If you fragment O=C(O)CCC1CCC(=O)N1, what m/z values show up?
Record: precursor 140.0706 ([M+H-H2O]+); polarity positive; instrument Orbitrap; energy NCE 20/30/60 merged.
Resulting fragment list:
41.0384 (I=0.092) = C3H5+;
53.0383 (I=0.111) = C4H5+;
55.0176 (I=0.324) = C3H3O+;
56.0492 (I=0.070) = C3H6N+;
67.0539 (I=0.071) = C5H7+;
69.0695 (I=0.118) = C5H9+;
70.0647 (I=0.070) = C4H8N+;
84.0440 (I=0.112) = C4H6NO+;
94.0648 (I=0.097) = C6H8N+;
97.0644 (I=0.144) = C6H9O+;
112.0754 (I=0.240) = C6H10NO+;
122.0597 (I=0.181) = C7H8NO+;
140.0703 (I=1.000) = C7H10NO2+
